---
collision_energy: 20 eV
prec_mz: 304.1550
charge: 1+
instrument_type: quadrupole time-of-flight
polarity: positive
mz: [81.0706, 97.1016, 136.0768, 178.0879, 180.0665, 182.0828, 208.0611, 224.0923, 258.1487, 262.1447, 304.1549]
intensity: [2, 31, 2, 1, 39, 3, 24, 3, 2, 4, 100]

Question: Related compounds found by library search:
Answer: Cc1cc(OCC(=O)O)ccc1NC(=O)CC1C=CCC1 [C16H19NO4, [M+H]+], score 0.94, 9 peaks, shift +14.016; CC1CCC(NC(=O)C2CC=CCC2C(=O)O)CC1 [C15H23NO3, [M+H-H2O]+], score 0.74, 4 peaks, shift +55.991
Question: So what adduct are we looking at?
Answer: [M+H]+
Question: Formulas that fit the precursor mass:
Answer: C10H21N7O2S (-0.1 ppm), C10H18F5N5 (-1.7 ppm), C17H21NO4 (+2.2 ppm), C15H26FNS2 (-4.4 ppm), C11H23F2NO6 (-5.3 ppm); 23 CHNOPSFCl formulas within 10 ppm
Question: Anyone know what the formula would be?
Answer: C17H21NO4
Question: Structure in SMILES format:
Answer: Cc1cc(OCC(=O)O)ccc1NC(=O)CC1=CCCCC1
